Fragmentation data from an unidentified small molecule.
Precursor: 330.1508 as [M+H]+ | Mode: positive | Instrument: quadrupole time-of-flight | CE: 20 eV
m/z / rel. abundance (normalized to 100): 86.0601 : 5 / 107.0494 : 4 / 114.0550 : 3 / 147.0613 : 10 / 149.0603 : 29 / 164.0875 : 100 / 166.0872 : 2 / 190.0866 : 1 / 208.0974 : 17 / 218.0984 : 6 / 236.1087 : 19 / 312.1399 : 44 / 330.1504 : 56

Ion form [M+H]+; neutral M computed as 330.1508 - 1.0073 = 329.1435.
Formula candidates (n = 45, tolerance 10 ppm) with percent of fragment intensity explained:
C12H20FN7OS +0.4 ppm, 92%
C19H20FNO3 +2.4 ppm, 96%
C9H18F3N7O3 +3.7 ppm, 82%
C14H21ClFN5O +5.0 ppm, 88%
Most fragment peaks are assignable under C19H20FNO3, so it is kept (+2.4 ppm, RDBE 10).
Here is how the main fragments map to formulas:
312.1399 C19H19FNO2+, loss of water (H2O)
236.1087 C13H15FNO2+, loss of C6H6O
218.0984 C13H13FNO+, loss of C6H8O2
208.0974 C11H14NO3+, loss of C8H7F
164.0875 C10H11FN+, loss of C9H10O3
147.0613 C10H8F+, loss of C9H13NO3
107.0494 C7H7O+, loss of C12H14FNO2
86.0601 C4H8NO+, loss of C15H13FO2
All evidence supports C19H20FNO3 with the connectivity O=C(CCOc1ccccc1)N1CC(O)CC1c1ccc(F)cc1.
